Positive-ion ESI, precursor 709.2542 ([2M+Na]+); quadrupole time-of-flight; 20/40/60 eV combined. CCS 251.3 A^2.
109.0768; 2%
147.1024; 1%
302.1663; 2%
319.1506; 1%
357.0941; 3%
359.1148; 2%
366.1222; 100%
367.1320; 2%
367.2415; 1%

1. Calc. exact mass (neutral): 343.1332
2. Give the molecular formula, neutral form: C18H18FN3O3
3. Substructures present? amide; lactam; benzene ring; pyridine; aryl fluoride
4. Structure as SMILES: O=C(CN1CCCC1=O)Nc1ccc(=O)n(Cc2cccc(F)c2)c1
